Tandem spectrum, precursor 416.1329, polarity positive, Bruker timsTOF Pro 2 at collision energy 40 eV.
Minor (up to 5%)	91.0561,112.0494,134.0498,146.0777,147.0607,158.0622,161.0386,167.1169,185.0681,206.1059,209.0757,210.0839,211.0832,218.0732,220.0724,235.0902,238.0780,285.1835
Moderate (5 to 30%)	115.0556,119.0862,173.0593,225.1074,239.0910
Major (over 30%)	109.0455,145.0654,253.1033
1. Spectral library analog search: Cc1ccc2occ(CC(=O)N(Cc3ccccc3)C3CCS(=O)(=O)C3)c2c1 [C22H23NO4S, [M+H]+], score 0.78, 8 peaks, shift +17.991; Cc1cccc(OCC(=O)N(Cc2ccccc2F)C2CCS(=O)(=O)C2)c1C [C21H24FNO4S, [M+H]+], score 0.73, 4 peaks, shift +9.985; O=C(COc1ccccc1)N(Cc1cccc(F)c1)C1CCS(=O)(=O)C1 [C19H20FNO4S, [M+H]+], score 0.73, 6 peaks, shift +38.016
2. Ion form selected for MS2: [M+H]+
3. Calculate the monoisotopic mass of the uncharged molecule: 415.1254
4. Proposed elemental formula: C22H22FNO4S
5. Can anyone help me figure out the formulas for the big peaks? 173.0593 C11H9O2+; 109.0455 C7H6F+
6. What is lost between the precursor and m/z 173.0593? C11H14FNO2S
7. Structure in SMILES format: Cc1ccc2c(CC(=O)N(Cc3ccc(F)cc3)C3CCS(=O)(=O)C3)coc2c1
